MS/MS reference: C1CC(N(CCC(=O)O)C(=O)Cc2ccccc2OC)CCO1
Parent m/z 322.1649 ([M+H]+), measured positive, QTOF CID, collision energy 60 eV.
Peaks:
91.055 999
121.066 149
93.071 54
